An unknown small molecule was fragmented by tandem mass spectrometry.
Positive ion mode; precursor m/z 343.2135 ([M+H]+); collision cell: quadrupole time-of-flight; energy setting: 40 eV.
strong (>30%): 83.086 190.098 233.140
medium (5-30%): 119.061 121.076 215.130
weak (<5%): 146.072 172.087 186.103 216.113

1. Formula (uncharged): C19H26N4O2
2. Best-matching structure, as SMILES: O=C(c1ccnc(C2CC2)n1)N1CCN(C(=O)C2CCCCC2)CC1
